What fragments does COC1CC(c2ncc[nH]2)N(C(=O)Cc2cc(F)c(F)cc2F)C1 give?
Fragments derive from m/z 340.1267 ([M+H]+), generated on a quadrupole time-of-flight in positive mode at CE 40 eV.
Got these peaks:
119.061   1.000 <C7H7N2+>, 145.026   0.203 <C7H4F3+>, 95.061   0.110, 74.061   0.104 <C3H8NO+>, 100.076   0.079 <C5H10NO+>, 69.045   0.079 <C3H5N2+>, 68.050   0.043 <C4H6N+>, 78.035   0.035
